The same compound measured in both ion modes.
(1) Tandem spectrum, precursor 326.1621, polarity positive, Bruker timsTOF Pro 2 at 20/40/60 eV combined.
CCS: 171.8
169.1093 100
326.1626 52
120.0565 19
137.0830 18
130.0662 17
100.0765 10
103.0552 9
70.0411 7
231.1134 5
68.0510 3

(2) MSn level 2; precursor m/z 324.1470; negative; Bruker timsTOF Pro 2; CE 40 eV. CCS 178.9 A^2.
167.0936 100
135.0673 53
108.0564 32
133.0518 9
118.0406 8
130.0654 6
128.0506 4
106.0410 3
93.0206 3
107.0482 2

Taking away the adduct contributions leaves 325.1548 from 326.1621 as [M+H]+, 325.1543 from 324.1470 as [M-H]-.
Formula	C17H19N5O2
Fragments	from the [M+H]+ precursor, 169.1093 C7H13N4O+, 137.0830 C6H9N4+, 130.0662 C9H8N+, 120.0565 C6H6N3+, 100.0765 C5H10NO+
Smiles	COC1CC(c2ncn[nH]2)N(C(=O)CCc2ccc(C#N)cc2)C1
